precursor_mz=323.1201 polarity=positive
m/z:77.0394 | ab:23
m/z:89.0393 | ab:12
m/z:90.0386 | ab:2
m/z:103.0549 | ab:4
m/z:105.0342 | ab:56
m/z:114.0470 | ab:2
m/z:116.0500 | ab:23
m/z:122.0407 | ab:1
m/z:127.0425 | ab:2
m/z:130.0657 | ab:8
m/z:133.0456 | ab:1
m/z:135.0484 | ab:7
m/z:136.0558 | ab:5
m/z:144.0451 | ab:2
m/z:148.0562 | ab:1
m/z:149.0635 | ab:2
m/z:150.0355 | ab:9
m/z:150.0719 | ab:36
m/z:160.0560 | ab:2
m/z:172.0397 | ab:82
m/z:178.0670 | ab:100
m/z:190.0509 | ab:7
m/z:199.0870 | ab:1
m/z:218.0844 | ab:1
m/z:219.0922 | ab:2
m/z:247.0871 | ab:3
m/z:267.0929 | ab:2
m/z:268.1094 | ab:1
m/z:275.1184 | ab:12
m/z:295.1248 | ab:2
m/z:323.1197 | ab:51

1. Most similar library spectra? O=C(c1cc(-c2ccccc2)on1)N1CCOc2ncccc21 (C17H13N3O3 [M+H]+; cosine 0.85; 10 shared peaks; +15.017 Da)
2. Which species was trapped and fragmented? [M+H]+
3. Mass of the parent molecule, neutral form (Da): 322.1118
4. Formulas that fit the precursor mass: C11H17ClF2N6O (+2.4 ppm), C19H15FN2O2 (+3.3 ppm), C13H23ClF4S (-5.2 ppm), C24H15F (-9.2 ppm); 61 CHNOPSFCl formulas within 10 ppm
5. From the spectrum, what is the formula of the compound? C19H15FN2O2
6. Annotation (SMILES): O=C(c1cc(-c2ccccc2)on1)N1CCCc2cccc(F)c21
7. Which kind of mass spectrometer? Bruker timsTOF Pro 2
8. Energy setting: stepped 20/40/60 eV
9. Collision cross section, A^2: 172.8
